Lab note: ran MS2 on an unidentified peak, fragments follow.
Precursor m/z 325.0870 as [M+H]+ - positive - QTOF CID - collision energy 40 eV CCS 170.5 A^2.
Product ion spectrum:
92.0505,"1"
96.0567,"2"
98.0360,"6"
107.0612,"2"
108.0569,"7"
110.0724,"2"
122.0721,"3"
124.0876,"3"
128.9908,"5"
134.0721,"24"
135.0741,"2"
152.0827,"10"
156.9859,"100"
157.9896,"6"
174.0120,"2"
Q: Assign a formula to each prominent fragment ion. 156.9859 C7H3ClFO+, 128.9908 C6H3ClF+. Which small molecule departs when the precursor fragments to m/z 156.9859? C7H12N4O. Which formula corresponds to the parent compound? C14H14ClFN4O2. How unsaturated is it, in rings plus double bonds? 9. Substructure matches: amide, benzene ring, aryl fluoride, aryl chloride. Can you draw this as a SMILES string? O=C(NCC1CCC(c2ncn[nH]2)O1)c1c(F)cccc1Cl.
